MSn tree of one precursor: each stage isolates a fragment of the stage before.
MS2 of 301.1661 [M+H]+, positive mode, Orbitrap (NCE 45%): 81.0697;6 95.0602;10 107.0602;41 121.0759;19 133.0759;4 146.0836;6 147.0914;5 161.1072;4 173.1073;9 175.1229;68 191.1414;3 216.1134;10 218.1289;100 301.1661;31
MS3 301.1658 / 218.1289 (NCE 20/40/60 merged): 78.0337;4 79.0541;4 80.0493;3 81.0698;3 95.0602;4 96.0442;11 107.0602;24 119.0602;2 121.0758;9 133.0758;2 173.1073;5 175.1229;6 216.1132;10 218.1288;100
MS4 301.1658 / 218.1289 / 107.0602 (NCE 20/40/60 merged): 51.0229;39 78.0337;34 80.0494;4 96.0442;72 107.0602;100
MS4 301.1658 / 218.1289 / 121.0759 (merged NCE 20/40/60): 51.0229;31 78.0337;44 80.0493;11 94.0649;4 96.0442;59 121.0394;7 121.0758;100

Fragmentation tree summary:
C16H21N4O2+, minus C4H5NO gives C12H16N3O+, minus C6H9NO gives C6H7N2+
C16H21N4O2+, minus C4H5NO gives C12H16N3O+, minus C5H7NO gives C7H9N2+
Formula	C16H20N4O2
Smiles	Cc1cc(C(=O)NCC2CCN(c3ccccn3)CC2)no1
